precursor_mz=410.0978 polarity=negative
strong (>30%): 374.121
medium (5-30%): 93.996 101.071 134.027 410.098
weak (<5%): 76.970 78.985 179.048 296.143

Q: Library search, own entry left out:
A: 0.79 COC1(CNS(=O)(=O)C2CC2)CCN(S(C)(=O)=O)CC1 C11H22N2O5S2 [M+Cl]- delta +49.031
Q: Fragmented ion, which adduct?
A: [M+Cl]-
Q: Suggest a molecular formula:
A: C15H25N3O4S2
Q: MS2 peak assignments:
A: 374.121 C15H24N3O4S2-; 296.143 C14H22N3O2S-; 134.027 C4H8NO2S-; 101.071 C4H9N2O-; 93.996 CH4NO2S-
Q: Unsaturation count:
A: 5
Q: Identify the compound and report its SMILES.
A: CC(C)(NS(C)(=O)=O)C(=O)NCC(c1cccs1)N1CCOCC1
Q: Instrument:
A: Orbitrap ID-X
Q: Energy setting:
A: NCE 15/20/60 merged
